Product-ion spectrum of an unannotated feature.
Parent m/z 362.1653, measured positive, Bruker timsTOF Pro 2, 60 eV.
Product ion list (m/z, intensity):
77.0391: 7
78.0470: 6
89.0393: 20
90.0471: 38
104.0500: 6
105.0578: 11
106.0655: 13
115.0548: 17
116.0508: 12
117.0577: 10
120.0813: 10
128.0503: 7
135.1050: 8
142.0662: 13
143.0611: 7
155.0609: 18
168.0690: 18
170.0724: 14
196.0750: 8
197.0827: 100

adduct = [M+H]+
precursor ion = C17H24N5O2S+
fragments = 120.0813 C8H10N+, 117.0577 C8H7N+, 116.0508 C8H6N+, 115.0548 C9H7+, 106.0655 C7H8N+, 105.0578 C7H7N+, 90.0471 C7H6+, 89.0393 C7H5+
diagnostic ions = 77.0391 = phenyl
formula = C17H23N5O2S
groups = tertiary amine, aniline nitrogen, nitrile, sulfonamide, benzene ring, pyrazole
smiles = CN(C)Cc1ccc(S(=O)(=O)Nc2nn(C(C)(C)C)cc2C#N)cc1
